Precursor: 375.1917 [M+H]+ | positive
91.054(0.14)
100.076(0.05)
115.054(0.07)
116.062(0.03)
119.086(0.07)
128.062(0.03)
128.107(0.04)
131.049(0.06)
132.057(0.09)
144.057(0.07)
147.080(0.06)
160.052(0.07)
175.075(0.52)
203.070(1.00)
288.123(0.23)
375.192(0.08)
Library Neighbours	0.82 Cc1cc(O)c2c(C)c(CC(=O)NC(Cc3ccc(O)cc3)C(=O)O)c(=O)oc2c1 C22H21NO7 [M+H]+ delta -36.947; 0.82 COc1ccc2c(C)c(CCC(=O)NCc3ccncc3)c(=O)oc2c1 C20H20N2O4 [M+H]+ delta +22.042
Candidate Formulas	C12H28ClFN6O4 (-0.1 ppm), C20H26N2O5 (+0.7 ppm), C17H30ClF3O3 (+2.3 ppm), C15H27ClF4N4 (-4.3 ppm), C13H23FN8O4 (+4.8 ppm); 37 CHNOPSFCl formulas within 5 ppm
Formula	C20H26N2O5
Fragments	288.123 C16H18NO4+, 203.070 C12H11O3+, 175.075 C11H11O2+
Neutral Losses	C4H9NO (morpholine) to 288.123
Smiles	Cc1c(CC(=O)NCCCN2CCOCC2)c(=O)oc2c(C)c(O)ccc12
Instrument	Orbitrap ID-X, MSn scans merged into one pseudo-MS2
Collision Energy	stepped or merged NCE 20/40/45/60
